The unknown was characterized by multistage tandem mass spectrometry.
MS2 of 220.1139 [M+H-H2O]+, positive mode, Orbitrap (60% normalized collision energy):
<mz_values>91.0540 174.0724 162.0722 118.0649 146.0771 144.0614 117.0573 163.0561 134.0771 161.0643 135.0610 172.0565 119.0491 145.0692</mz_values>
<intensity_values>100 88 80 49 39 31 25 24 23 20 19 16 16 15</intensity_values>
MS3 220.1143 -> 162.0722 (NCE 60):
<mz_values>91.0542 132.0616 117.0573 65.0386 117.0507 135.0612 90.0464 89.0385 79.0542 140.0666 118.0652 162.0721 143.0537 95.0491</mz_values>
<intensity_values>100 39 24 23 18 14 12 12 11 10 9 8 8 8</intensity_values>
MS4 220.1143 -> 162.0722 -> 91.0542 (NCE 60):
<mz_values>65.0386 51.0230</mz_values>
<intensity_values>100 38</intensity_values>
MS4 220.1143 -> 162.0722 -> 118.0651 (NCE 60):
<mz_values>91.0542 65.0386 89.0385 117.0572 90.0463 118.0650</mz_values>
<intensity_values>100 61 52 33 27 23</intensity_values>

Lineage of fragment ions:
C11H15BNO3+ -(C3H6O)-> C8H9BNO2+ -(CH2BNO2)-> C7H7+
C11H15BNO3+ -(C3H6O)-> C8H9BNO2+ -(BHO2)-> C8H8N+
{"formula": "C11H16BNO4", "smiles": "NCC1OB(O)c2c(OCCCO)cccc21", "name": "Epetraborole"}
